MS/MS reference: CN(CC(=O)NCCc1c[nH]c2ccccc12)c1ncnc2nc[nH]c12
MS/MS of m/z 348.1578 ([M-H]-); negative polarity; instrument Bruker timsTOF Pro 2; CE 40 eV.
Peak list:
(118.0291,178) | (132.0451,56) | (145.0403,128) | (146.0472,98) | (147.0549,165) | (148.0629,154) |
(160.0629,999) | (162.0784,377) | (173.0346,575) | (188.0578,239) | (205.0842,152) | (348.1588,240)
Collision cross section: 174.7
